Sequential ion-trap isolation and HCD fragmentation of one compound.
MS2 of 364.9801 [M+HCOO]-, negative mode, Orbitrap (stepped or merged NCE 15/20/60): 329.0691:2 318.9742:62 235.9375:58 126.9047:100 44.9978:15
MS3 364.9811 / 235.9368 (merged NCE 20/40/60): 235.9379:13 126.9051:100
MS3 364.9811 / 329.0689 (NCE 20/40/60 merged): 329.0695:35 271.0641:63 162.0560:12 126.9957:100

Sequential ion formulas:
C11H11FIN2O3-, minus C5H7NO3 gives C6H4FIN-
What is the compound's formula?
C10H10FIN2O
Assigned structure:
N(C(=O)Nc1ccc(I)cc1F)C1CC1
